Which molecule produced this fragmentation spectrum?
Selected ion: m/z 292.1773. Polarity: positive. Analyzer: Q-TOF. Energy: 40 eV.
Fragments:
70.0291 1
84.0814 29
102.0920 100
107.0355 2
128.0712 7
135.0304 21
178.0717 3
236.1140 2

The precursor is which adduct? [M+H]+
What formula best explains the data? C14H21N5O2
Predicted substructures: nitrile; urea; morpholine; pyrazole
Q: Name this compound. N-(1-tert-butyl-4-cyano-1H-pyrazol-3-yl)-2-methylmorpholine-4-carboxamide
Suggested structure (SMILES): c1(C#N)cn(C(C)(C)C)nc1NC(=O)N1CCOC(C)C1
